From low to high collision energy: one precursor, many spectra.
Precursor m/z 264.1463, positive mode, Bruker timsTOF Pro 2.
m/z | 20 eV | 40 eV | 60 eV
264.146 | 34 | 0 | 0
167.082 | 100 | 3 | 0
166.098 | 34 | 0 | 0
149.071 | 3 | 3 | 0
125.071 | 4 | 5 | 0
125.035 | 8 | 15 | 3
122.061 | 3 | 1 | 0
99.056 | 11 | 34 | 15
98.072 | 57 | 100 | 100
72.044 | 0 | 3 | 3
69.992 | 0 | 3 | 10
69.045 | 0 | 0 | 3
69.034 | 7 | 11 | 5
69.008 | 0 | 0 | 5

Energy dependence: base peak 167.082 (C8H11N2O2+) at low CE -> 98.072 (C4H8N3+) at high CE.
ADDUCT	[M+H]+
FRAGMENTS	167.082 C8H11N2O2+, 166.098 C8H12N3O+, 125.035 C5H5N2O2+, 99.056 C4H7N2O+, 98.072 C4H8N3+, 69.034 C4H5O+
FORMULA	C12H17N5O2
SMILES	Cc1cc(NC(=O)CC(C)n2nc(C)nc2C)no1
NAME	3-(3,5-dimethyl-1H-1,2,4-triazol-1-yl)-N-(5-methyl-1,2-oxazol-3-yl)butanamide
